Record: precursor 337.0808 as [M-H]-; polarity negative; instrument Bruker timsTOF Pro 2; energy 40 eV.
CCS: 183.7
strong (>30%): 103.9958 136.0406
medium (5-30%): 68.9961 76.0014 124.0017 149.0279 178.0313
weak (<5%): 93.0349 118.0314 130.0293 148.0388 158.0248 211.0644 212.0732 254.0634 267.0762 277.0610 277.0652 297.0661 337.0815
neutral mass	338.0878
precursor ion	C16H12F3N2O3-
fragments	136.0406 C7H6NO2-; 103.9958 C3F2NO-; 76.0014 C2F2N-
formula	C16H13F3N2O3
rdbe	10
groups	amide, benzene ring, trifluoromethyl
smiles	NC(=O)c1ccc(Oc2ccc(C(=O)NCC(F)(F)F)cc2)cc1
